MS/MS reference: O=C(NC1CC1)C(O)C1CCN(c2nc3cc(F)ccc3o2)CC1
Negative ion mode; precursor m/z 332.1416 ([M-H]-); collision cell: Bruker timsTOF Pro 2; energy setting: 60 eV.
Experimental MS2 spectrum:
(150.024 100), (151.031 94), (136.019 8), (125.030 7), (94.030 5), (122.027 5)
Ion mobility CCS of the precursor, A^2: 185.4
